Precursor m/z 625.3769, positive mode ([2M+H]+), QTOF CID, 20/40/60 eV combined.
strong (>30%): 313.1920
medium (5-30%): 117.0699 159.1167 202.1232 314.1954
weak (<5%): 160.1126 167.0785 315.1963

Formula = C19H24N2O2
Rdbe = 9
Groups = amide, benzene ring, piperidine
Smiles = CC(C)c1cc(C(=O)N2CCC(C)(c3ccccc3)CC2)no1
